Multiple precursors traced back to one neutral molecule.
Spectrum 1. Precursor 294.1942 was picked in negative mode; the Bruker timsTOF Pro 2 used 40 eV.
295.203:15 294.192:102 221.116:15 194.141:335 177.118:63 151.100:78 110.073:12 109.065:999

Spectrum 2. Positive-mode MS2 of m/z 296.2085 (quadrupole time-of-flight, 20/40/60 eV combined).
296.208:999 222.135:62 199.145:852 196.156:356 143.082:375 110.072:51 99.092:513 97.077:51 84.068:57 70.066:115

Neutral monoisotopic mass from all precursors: 295.2015 from 294.1942 as [M-H]-, 295.2012 from 296.2085 as [M+H]+.
1. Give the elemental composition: C14H25N5O2
2. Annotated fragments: from the [M+H]+ precursor, 199.145 C10H19N2O2+; 196.156 C9H18N5+; 143.082 C6H11N2O2+; 99.092 C5H11N2+; 70.066 C4H8N+
3. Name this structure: 2-methylpropyl 4-[(5-ethyl-1H-1,2,4-triazol-3-yl)methyl]piperazine-1-carboxylate
4. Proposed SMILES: CCc1nc(CN2CCN(C(=O)OCC(C)C)CC2)n[nH]1
